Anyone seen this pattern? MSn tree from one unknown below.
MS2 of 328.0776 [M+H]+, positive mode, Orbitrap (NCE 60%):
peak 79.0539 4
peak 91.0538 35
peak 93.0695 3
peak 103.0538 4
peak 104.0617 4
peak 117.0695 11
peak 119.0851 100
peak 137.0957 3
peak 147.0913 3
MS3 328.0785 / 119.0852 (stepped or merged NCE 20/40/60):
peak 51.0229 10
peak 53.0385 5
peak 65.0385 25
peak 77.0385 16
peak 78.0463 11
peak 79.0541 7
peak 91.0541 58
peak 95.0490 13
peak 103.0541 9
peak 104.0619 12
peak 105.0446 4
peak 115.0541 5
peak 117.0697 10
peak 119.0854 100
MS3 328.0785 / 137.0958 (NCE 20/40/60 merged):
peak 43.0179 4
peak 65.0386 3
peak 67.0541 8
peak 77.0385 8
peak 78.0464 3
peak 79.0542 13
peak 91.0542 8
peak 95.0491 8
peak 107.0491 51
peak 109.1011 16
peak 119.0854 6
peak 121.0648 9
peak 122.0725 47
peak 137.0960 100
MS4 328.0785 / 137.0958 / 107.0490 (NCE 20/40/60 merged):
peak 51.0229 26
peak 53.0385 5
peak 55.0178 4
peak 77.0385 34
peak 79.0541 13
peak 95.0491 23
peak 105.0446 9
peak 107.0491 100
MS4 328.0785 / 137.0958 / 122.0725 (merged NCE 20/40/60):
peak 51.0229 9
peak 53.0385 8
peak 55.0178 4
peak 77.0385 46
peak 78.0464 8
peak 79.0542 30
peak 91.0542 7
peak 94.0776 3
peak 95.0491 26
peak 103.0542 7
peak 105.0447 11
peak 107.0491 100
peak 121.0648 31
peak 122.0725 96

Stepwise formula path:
C13H18N3O3S2+, minus C4H7N3O3S2 gives C9H11+
{"formula": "C13H17N3O3S2", "smiles": "COCc1nnc(NS(=O)(=O)c2c(C)cc(C)cc2C)s1"}
